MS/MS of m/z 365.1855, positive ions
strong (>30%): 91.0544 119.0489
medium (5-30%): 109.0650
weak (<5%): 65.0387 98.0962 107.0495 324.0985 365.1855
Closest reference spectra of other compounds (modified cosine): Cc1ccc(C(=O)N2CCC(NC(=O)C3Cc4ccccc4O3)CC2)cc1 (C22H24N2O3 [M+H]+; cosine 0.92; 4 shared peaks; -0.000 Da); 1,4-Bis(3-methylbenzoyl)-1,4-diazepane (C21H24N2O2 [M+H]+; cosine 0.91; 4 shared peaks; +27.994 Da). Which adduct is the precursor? [M+H]+. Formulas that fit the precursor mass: C14H28N4O5S (+0.5 ppm), C22H24N2O3 (-1.3 ppm), C15H29FN4OS2 (+4.2 ppm), C10H27F2N6O4P (-4.7 ppm), C16H29ClN2O5 (+4.7 ppm); 30 CHNOPSFCl formulas within 5 ppm. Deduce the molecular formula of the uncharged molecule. C22H24N2O3. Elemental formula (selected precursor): C22H25N2O3+. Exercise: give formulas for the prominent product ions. 119.0489 C8H7O+, 109.0650 C7H9O+, 91.0544 C7H7+. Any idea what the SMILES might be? Cc1ccccc1C(=O)NC1CCN(C(=O)C2COc3ccccc32)CC1. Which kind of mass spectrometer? Orbitrap ID-X. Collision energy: merged NCE 20/30/60.
